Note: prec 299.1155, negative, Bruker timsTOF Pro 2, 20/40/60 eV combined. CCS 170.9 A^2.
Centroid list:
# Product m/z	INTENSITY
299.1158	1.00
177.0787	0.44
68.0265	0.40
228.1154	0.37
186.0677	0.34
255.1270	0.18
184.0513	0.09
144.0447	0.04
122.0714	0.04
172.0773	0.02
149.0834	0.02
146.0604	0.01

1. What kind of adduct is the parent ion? [M-H]-
2. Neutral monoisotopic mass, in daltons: 300.1222
3. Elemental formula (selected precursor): C15H15N4O3-
4. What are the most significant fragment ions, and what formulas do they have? 255.1270 C14H15N4O-; 177.0787 C8H9N4O-; 144.0447 C9H6NO-; 122.0714 C6H8N3-; 68.0265 C2H2N3-
5. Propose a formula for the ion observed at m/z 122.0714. C6H8N3-
6. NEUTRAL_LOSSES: CO2 (carbon dioxide) to 255.1270
7. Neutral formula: C15H16N4O3
8. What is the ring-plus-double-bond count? 10
9. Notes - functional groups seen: carboxylic acid, amide, benzene ring, pyrrolidine
10. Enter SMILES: O=C(O)c1cccc(C(=O)N2CCCC2Cn2cncn2)c1
11. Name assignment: 3-{2-[(1H-1,2,4-triazol-1-yl)methyl]pyrrolidine-1-carbonyl}benzoic acid
